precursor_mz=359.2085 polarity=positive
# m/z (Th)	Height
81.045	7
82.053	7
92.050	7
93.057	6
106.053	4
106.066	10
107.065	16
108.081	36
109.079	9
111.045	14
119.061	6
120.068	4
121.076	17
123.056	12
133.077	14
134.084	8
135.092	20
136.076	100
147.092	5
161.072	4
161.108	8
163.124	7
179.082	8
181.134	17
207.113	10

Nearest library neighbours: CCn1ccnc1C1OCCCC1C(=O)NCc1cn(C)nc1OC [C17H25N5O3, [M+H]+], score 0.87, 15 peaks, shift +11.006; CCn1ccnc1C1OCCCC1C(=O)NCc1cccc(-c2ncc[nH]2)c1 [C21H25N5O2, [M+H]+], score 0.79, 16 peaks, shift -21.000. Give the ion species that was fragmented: [M+H]+. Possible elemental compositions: C16H27FN4O4 (-1.1 ppm), C10H28FN8O3P (+1.7 ppm), C19H26N4O3 (+2.0 ppm), C19H29ClF2N2 (+7.0 ppm), C24H26N2O (-9.2 ppm); 44 CHNOPSFCl formulas within 10 ppm. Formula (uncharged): C19H26N4O3. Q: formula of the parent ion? C19H27N4O3+. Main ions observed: 181.134 C10H17N2O+; 136.076 C8H10NO+; 135.092 C8H11N2+; 121.076 C7H9N2+; 108.081 C7H10N+. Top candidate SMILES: CCn1ccnc1C1OCCCC1C(=O)NCc1ccc(C)n(C)c1=O. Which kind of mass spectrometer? Bruker timsTOF Pro 2. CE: 60 eV. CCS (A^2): 183.2.
